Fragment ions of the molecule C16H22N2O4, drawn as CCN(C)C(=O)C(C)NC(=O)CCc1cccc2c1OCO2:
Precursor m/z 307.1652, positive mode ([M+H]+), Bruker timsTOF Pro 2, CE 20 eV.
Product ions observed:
131.118:4[C6H15N2O+] 135.045:5[C8H7O2+] 149.061:2[C9H9O2+] 177.055:7[C10H9O3+] 220.098:100[C12H14NO3+] 248.092:51[C13H14NO4+]
